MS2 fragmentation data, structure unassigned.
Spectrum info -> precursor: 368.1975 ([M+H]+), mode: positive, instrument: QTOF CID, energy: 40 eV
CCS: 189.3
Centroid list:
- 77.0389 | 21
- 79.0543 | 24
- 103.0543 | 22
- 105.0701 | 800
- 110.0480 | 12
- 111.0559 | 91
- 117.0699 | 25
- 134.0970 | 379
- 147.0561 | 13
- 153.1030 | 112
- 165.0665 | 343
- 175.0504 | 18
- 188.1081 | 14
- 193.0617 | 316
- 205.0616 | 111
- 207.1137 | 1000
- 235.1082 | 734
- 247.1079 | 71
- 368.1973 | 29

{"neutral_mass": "367.1896", "precursor_ion": "C21H26N3O3+", "fragments": "235.1082 C12H15N2O3+, 207.1137 C11H15N2O2+, 165.0665 C8H9N2O2+, 134.0970 C9H12N+, 105.0701 C8H9+", "formula": "C21H25N3O3", "rdbe": "11", "groups": "amide; lactam; benzene ring; pyridine", "smiles": "CCCn1cc(NC(=O)C2CC(=O)N(CCc3ccccc3)C2)ccc1=O"}
